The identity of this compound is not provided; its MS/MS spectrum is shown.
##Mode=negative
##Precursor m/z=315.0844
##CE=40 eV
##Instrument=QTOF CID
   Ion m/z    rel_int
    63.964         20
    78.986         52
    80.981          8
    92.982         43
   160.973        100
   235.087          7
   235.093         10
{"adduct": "[M-H]-", "formula": "C13H20N2O3S2", "smiles": "CS(=O)(=O)c1ccc(CNC(=O)C2CCCCCN2)s1"}
